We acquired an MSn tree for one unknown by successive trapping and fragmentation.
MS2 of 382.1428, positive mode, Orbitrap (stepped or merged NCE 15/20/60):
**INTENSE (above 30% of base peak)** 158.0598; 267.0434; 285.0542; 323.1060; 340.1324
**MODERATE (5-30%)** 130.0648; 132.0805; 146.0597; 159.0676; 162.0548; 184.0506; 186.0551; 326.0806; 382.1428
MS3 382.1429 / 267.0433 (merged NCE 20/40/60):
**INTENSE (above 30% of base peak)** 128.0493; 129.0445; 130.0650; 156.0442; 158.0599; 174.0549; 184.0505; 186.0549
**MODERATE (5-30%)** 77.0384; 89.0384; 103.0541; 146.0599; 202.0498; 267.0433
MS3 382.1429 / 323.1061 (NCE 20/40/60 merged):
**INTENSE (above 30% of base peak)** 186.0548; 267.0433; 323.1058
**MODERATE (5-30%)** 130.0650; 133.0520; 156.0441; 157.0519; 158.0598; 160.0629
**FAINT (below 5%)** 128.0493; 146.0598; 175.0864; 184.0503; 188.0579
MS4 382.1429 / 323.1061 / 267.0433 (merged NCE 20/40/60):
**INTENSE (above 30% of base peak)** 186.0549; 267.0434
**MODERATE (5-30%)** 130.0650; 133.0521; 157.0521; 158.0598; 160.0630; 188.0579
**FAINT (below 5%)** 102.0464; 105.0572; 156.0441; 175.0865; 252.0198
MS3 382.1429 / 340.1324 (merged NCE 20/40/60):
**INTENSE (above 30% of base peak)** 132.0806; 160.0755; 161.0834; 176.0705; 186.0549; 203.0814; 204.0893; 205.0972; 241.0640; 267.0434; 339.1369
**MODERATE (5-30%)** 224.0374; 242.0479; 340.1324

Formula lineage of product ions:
C17H24N3O5S+, minus C6H13NO gives C11H11N2O4S+
C17H24N3O5S+, minus C2H5NO gives C15H19N2O4S+, minus C4H8 gives C11H11N2O4S+
C17H24N3O5S+, minus C2H2O gives C15H22N3O4S+
{"adduct": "[M+H]+", "formula": "C17H23N3O5S", "smiles": "c1(-c2c(C)noc2NC(C)=O)ccc(OC)c(S(=O)(=O)NC(C)(C)C)c1", "name": "N-{4-[3-(TERT-BUTYLSULFAMOYL)-4-METHOXYPHENYL]-3-METHYL-1,2-OXAZOL-5-YL}ACETAMIDE"}
